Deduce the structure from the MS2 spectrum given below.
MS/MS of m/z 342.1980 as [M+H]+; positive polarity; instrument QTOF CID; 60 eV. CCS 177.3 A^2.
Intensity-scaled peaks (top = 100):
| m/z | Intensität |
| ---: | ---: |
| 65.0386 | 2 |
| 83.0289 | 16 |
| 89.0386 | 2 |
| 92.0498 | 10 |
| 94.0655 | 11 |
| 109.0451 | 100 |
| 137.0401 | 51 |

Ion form [M+H]+; neutral M computed as 342.1980 - 1.0073 = 341.1907.
Even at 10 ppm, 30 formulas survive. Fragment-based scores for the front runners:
C20H24FN3O +1.1 ppm, 100%
C17H25F2N3O2 -2.2 ppm, 100%
C18H29FNO2P -3.7 ppm, 100%
C19H29ClFNO -4.2 ppm, 100%
C17H28FN3OS -8.8 ppm, 100%
Fragment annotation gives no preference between C20H24FN3O and C17H25F2N3O2; C20H24FN3O is the formula (+1.1 ppm, RDBE 10).
Assign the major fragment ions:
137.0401 C8H6FO+, loss of C12H19N3
109.0451 C7H6F+, loss of C13H19N3O; fluorobenzyl
94.0655 C6H8N+, loss of C14H17FN2O
92.0498 C6H6N+, loss of C14H19FN2O
Fragment-to-structure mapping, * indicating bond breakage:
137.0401 *C(=O)c1ccc(F)cc1C
109.0451 *c1ccc(F)cc1C
94.0655 *Cc1cccnc1
92.0498 *Cc1cccnc1
Taken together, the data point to {[1-(4-fluoro-2-methylbenzoyl)pyrrolidin-3-yl]methyl}(methyl)[(pyridin-3-yl)methyl]amine (C20H24FN3O; Cc1cc(F)ccc1C(=O)N1CCC(CN(C)Cc2cccnc2)C1).
